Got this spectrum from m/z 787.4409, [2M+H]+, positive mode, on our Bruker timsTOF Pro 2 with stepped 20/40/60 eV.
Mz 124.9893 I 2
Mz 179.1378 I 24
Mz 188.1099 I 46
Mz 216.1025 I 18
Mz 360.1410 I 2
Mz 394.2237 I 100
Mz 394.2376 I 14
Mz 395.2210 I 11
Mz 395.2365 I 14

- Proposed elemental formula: C22H27N5O2
- Which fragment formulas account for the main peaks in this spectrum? 394.2237 C22H28N5O2+, 216.1025 C13H14NO2+
- Present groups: amide, benzene ring, piperidine
- Elucidated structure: O=C(NCc1nnc(C2CC2)n1C1CC1)C1CCCCN1C(=O)c1ccccc1
- Molecule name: 1-benzoyl-N-[(4,5-dicyclopropyl-4H-1,2,4-triazol-3-yl)methyl]piperidine-2-carboxamide
